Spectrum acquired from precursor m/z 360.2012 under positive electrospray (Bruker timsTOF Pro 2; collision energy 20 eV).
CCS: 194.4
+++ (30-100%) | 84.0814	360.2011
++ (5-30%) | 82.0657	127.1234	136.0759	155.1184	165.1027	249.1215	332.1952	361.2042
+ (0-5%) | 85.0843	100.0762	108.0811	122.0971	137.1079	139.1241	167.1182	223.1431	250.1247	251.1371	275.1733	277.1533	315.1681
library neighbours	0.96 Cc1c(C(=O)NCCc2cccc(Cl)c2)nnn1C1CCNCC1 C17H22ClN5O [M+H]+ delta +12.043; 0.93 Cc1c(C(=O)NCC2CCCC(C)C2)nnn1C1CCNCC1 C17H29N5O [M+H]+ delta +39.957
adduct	[M+H]+
neutral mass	359.1933
formula	C16H24F3N5O
fragments	84.0814 C5H10N+, 82.0657 C5H8N+
diagnostic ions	84.0814 = tetrahydropyridinium (piperidine type)
rdbe	6
name	5-methyl-1-(piperidin-4-yl)-N-[2-(trifluoromethyl)cyclohexyl]-1H-1,2,3-triazole-4-carboxamide
smiles	c1(C(=O)NC2CCCCC2C(F)(F)F)nnn(C2CCNCC2)c1C
